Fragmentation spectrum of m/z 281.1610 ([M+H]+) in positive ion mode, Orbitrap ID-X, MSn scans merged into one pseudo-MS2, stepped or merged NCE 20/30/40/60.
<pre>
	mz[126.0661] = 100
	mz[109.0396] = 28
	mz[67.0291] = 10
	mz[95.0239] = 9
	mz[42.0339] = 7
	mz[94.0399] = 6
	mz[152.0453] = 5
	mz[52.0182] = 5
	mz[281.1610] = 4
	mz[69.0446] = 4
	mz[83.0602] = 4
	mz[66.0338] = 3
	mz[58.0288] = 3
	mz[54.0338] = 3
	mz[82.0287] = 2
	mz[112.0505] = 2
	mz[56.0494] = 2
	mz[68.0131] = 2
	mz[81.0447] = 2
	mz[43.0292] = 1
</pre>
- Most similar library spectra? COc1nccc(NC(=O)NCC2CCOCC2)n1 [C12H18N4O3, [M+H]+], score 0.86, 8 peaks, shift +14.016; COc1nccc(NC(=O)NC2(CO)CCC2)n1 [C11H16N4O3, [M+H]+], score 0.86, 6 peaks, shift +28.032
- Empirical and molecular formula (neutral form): C13H20N4O3
- Which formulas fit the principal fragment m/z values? 152.0453 C6H6N3O2+, 126.0661 C5H8N3O+, 109.0396 C5H5N2O+, 95.0239 C4H3N2O+, 94.0399 C4H4N3+, 67.0291 C3H3N2+, 52.0182 C3H2N+, 42.0339 C2H4N+
- Which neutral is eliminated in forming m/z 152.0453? C7H15NO
- Can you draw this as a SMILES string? COc1nccc(NC(=O)NC2CCOC(C)(C)C2)n1
